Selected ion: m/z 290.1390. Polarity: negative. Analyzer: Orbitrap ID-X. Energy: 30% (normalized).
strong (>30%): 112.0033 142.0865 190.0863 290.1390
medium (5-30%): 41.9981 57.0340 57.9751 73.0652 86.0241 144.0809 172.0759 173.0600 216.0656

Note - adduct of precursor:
[M-H]-
Predicted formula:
C16H21NO4
Any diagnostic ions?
41.9981 = cyanate
Structure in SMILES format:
CC(C)(C)OC(=O)N1CC(c2ccccc2)CC1C(=O)O
